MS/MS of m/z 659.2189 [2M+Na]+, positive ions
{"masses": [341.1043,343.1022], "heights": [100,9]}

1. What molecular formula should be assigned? C15H18N4O2S
2. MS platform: Bruker timsTOF Pro 2
3. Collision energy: 20/40/60 eV combined
4. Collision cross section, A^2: 245.0
